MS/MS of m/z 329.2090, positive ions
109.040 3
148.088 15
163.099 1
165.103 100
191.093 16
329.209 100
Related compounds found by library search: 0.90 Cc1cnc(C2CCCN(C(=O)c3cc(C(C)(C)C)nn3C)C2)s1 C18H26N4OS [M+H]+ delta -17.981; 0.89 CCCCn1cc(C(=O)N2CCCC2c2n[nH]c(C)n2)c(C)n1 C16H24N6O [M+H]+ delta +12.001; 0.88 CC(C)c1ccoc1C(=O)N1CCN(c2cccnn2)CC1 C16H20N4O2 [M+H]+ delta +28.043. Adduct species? [M+H]+. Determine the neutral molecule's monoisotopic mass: 328.2012. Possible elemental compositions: C17H24N6O (+1.7 ppm), C19H30F2S (-5.8 ppm), C14H28N6OS (-8.6 ppm); 26 CHNOPSFCl formulas within 10 ppm. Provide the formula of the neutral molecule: C17H24N6O. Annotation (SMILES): C1CCN(C(=O)c2cnn(CC(C)C)c2C)C1c1ccc(N)nn1. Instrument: Bruker timsTOF Pro 2. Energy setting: 20 eV. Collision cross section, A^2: 184.6.
